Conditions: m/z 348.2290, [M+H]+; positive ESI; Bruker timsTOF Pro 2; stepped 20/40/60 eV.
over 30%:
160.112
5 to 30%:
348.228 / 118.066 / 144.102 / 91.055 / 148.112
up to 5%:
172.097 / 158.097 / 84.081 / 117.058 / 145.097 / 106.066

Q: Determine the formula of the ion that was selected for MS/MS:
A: C19H30N3O3+
Q: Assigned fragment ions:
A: 160.112 C11H14N+, 144.102 C7H14NO2+, 118.066 C8H8N+
Q: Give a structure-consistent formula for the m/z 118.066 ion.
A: C8H8N+
Q: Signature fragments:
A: 91.055 = benzyl/tropylium
Q: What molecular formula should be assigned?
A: C19H29N3O3
Q: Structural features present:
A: amide; methoxy; aniline nitrogen; benzene ring; pyrrolidine
Q: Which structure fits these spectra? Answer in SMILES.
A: COCC(=O)NC(C(=O)NCc1ccccc1N1CCCC1)C(C)C
Q: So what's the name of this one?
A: (2S)-2-(2-methoxyacetamido)-3-methyl-N-{[2-(pyrrolidin-1-yl)phenyl]methyl}butanamide
